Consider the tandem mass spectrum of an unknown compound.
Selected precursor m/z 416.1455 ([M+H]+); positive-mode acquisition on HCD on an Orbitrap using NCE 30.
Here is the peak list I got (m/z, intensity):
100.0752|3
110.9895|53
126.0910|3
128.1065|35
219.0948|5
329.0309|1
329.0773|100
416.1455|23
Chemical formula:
C21H25N3O2S2
Which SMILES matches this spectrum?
C(CN1CCOCC1)CN(C(=O)c1cccs1)c1nc2ccc(CC)cc2s1
